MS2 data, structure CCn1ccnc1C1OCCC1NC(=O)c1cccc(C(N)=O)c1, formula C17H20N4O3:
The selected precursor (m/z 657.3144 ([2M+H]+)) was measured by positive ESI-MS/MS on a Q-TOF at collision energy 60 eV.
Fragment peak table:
above 30% of base peak: 299.151 [C16H19N4O2+] / 329.159 [C17H21N4O3+] | 5-30%: 137.071 [C7H9N2O+] / 148.040 [C8H6NO2+] / 164.119 [C9H14N3+] / 165.098 / 311.150 [C17H19N4O2+]
